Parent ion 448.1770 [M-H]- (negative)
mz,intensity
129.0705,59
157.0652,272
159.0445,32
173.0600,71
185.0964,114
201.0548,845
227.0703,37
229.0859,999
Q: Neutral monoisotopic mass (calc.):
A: 449.1838
Q: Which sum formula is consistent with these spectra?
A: C26H27NO6
Q: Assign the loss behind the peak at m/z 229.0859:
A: C12H13NO3
Q: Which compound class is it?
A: Organic acids and derivatives > Carboxylic acids and derivatives > Amino acids, peptides, and analogues
Q: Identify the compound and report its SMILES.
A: c1ccccc1CC(NC(=O)C(C)Oc1ccc2c3c(c(=O)oc2c1C)CCCC3)C(=O)O
Q: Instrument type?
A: Orbitrap ID-X, MSn scans merged into one pseudo-MS2
Q: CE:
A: merged NCE 20/30/40/60
